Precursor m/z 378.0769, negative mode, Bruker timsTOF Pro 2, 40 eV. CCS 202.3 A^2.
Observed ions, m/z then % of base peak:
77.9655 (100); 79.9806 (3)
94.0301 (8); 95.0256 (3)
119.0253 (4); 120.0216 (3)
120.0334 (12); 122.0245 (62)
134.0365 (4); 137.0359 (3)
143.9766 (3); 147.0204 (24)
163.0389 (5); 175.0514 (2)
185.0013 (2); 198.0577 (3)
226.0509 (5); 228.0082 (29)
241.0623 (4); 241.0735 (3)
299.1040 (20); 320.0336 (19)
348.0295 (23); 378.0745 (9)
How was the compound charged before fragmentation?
[M-H]-
Formula:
C16H17N3O6S
Any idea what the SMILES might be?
COc1ccc(Cc2noc(-c3cc(S(N)(=O)=O)oc3C)n2)cc1OC
